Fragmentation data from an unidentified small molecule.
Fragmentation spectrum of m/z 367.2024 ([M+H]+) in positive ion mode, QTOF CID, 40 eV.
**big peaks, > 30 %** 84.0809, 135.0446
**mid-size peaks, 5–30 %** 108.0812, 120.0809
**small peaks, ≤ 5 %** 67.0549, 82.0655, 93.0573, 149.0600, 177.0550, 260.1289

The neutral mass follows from [M+H]+ as 367.2024 - 1.0073 = 366.1951 Da.
Mass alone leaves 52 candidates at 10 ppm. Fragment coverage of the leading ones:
C15H26N8OS +0.3 ppm, 100%
C19H27FN2O4 -1.0 ppm, 100%
C22H26N2O3 +2.1 ppm, 100%
C17H27ClN6O +4.5 ppm, 100%
Candidate C22H26N2O3 preferred (+2.1 ppm, RDBE 11); candidates such as C15H26N8OS achieve the same coverage only with more heteroatom kinds.
Product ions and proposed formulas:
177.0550 C10H9O3+, loss of C12H18N2
135.0446 C8H7O2+, loss of C14H20N2O; methylenedioxybenzyl or methoxybenzoyl
120.0809 C8H10N+, loss of C14H17NO3
108.0812 C7H10N+, loss of C15H17NO3
93.0573 C6H7N+, loss of C16H20NO3
84.0809 C5H10N+, loss of C17H17NO3; tetrahydropyridinium (piperidine type)
Spectrum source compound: CN(c1ccccc1)C1CCN(C(=O)CCc2ccc3c(c2)OCO3)CC1, C22H26N2O3.
Exact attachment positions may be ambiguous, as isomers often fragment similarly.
